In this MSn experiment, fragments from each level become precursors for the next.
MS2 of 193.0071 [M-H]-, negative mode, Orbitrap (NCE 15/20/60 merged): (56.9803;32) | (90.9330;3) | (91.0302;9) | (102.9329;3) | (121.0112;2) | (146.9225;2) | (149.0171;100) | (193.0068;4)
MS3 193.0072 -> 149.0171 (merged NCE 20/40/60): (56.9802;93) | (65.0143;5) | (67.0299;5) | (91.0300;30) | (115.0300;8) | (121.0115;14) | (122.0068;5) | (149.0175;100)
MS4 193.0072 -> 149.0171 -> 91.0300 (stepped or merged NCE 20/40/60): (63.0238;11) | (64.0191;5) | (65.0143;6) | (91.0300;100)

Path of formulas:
C8H5N2O2S- -(CO2)-> C7H5N2S- -(C2H2S)-> C5H3N2-
{"formula": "C8H6N2O2S", "smiles": "O=C(O)c1ccc(-c2ccn[nH]2)s1"}
